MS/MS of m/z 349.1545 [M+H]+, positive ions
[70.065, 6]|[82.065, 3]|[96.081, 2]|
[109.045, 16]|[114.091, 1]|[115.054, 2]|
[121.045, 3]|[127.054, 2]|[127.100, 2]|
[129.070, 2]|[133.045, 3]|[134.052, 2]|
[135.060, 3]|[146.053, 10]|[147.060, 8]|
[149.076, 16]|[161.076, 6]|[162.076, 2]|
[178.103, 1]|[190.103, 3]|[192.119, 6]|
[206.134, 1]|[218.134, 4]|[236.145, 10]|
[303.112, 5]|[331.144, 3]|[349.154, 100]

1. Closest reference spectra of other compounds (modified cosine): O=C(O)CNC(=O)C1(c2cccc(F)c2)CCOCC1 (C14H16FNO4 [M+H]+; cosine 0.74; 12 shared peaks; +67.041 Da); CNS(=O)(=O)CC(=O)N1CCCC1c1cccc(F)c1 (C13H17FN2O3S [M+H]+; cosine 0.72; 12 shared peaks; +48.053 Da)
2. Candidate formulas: C21H20N2O3 (-0.5 ppm), C16H20F4N2O2 (+3.3 ppm), C21H23ClF2 (+4.6 ppm), C14H25N2O6P (+6.3 ppm); 67 CHNOPSFCl formulas within 10 ppm
3. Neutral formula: C16H20F4N2O2
4. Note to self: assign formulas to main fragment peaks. 236.145 C14H19FNO+, 192.119 C12H15FN+, 161.076 C11H10F+, 149.076 C10H10F+, 147.060 C10H8F+, 146.053 C10H7F+, 109.045 C7H6F+, 70.065 C4H8N+
5. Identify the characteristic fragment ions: 109.045 = fluorobenzyl
6. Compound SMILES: FC(F)(F)C(=O)NC1CN(CCCO)CCC1c1ccc(F)cc1
7. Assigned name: 2,2,2-trifluoro-N-[4-(4-fluorophenyl)-1-(3-hydroxypropyl)piperidin-3-yl]acetamide
8. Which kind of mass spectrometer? Bruker timsTOF Pro 2
9. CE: 20/40/60 eV combined
10. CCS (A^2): 178.2
